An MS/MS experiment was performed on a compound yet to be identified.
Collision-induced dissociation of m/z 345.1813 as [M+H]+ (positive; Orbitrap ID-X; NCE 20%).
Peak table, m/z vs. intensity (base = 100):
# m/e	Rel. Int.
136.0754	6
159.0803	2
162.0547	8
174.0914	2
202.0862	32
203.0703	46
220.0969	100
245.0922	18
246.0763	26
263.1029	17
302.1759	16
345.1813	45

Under [M+H]+, neutral M equals 345.1813 - 1.0073 = 344.1740 Da.
Candidates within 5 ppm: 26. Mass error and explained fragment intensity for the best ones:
C10H26FN6O4P +0.9 ppm, 95%
C19H24N2O4 +1.2 ppm, 100%
C17H26F2N2OS +1.8 ppm, 80%
C9H22F2N8O4 +2.4 ppm, 89%
Note: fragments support C19H24N2O4 best. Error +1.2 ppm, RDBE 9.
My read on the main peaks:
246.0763 C13H12NO4+, loss of C6H13N
245.0922 C13H13N2O3+, loss of C6H12O
220.0969 C12H14NO3+, loss of C7H11NO
203.0703 C12H11O3+, loss of C7H14N2O
202.0862 C12H12NO2+, loss of C7H13NO2
Portions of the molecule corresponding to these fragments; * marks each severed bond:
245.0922 *C(=O)C1=C(C)NC(=O)NC1c1ccc(OC)cc1
Identification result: 2-methylcyclopentyl 4-(4-methoxyphenyl)-6-methyl-2-oxo-1,2,3,4-tetrahydropyrimidine-5-carboxylate (C19H24N2O4) with SMILES COc1ccc(C2NC(=O)NC(C)=C2C(=O)OC2CCCC2C)cc1.
